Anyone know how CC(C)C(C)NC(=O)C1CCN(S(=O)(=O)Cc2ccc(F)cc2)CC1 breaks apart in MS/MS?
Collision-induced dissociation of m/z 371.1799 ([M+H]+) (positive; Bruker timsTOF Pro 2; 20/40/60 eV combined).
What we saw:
Big peaks	109.046 [C7H6F+]
Mid-size peaks	83.029 112.022 227.122 [C11H19N2OS+] 307.218
Small peaks	82.065 [C5H8N+] 197.165 [C11H21N2O+] 220.114 245.132 [C11H21N2O2S+] 287.212
CCS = 186.2
